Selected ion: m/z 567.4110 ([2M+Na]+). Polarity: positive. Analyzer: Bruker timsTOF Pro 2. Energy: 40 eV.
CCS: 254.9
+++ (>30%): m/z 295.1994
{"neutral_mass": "272.2100", "formula": "C14H28N2O3", "precursor_ion": "C28H56N4NaO6+", "fragments": "295.1994 C14H28N2NaO3+"}
